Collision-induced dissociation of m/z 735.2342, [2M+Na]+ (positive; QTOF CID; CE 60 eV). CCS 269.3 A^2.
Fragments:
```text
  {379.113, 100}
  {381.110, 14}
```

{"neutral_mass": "356.1228", "formula": "C16H24N2O3S2"}
